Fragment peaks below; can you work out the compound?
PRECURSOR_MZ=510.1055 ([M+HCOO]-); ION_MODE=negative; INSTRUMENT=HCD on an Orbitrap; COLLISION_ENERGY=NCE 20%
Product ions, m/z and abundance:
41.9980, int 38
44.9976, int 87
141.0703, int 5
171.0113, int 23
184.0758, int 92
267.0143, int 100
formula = C25H23NO4S2
groups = amide; sulfone; methoxy; benzene ring; thiophene
smiles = COc1ccc(S(=O)(=O)C(CNC(=O)Cc2cccc3ccccc23)c2cccs2)cc1
